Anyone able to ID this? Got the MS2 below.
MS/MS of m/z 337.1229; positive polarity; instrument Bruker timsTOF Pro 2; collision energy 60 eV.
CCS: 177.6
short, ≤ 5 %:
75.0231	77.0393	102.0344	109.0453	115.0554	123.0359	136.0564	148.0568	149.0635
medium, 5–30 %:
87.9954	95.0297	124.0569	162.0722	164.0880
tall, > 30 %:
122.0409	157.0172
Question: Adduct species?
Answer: [M+H]+
Question: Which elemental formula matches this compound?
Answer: C16H18ClFN4O
Question: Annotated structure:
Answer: Cc1c(Cl)c(C(=O)NC2CCN(c3ccccc3F)C2)nn1C
